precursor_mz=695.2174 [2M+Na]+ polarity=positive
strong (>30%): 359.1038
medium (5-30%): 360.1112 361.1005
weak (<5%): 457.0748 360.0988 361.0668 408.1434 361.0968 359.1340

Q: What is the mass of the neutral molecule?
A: 336.1144
Q: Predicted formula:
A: C16H20N2O4S
Q: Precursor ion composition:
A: C32H40N4NaO8S2+
Q: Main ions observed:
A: 359.1038 C16H20N2NaO4S+
Q: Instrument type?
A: Bruker timsTOF Pro 2
Q: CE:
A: 20 eV
Q: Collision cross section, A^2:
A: 261.6
